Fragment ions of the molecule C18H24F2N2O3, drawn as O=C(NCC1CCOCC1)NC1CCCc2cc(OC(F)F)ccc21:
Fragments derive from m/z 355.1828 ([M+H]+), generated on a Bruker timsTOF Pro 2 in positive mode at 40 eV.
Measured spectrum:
```text
99.0814[7]
129.0706[9]
147.0814[15]
149.0771[4]
157.0682[4]
197.0779[100]
```
Collision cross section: 180.7
